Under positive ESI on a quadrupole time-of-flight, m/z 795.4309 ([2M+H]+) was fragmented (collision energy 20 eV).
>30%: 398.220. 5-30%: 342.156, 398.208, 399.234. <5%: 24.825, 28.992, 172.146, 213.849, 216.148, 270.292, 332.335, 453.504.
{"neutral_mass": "397.2114", "formula": "C21H27N5O3", "smiles": "CC(C)CC(Nc1nc2c(cnn2-c2ccccc2)c(=O)[nH]1)C(=O)OC(C)(C)C"}
